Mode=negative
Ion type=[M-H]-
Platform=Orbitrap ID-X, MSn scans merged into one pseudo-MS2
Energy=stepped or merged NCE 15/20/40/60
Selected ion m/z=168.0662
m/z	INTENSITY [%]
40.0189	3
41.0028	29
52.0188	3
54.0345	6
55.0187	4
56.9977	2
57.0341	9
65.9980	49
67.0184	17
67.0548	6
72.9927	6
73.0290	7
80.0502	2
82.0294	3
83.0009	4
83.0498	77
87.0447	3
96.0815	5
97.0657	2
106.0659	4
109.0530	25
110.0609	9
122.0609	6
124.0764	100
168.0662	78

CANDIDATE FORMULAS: C6H13F2NS (-1.2 ppm), C8H11NO3 (-2.5 ppm)
FORMULA: C8H11NO3
GROUPS: carboxylic acid
SMILES: Cc1noc(C(C)C)c1C(=O)O
